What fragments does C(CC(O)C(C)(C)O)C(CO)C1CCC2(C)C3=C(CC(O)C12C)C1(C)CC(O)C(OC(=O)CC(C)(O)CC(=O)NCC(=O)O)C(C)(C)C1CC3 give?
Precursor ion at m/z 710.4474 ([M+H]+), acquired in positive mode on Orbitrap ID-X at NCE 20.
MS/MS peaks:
76.0393 3 C2H6NO2+
166.0502 5 C8H8NO3+
184.0609 6 C8H10NO4+
202.0714 18 C8H12NO5+
220.0822 100 C8H14NO6+
419.3320 6
437.3421 9 C30H45O2+
455.3532 3 C30H47O3+
